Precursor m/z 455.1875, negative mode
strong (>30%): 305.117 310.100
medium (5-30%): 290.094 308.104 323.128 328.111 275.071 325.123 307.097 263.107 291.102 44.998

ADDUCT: [M+HCOO]-
FORMULA: C22H28F2O5
SMILES: CC1CC2C3CC(F)C4=CC(=O)C=CC4(C)C3(F)C(O)CC2(C)C1(O)C(=O)CO
INSTRUMENT: Orbitrap ID-X
COLLISION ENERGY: 60% (normalized)
